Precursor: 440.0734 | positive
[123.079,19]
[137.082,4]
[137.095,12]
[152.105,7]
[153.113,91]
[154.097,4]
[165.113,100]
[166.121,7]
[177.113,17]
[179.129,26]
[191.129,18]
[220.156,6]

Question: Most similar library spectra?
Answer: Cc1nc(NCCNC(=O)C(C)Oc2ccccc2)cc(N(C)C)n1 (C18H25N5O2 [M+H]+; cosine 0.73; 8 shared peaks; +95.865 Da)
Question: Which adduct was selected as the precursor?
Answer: [M+H]+
Question: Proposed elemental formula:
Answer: C17H22BrN5O2S
Question: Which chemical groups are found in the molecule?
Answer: sulfonamide; benzene ring; piperazine; pyrimidine; aryl bromide
Question: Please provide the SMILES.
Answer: C1CN(S(=O)(=O)c2ccc(Br)cc2)CCN1c1nc(C)cc(N(C)C)n1
Question: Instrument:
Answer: Orbitrap ID-X
Question: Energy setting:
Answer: NCE 60%
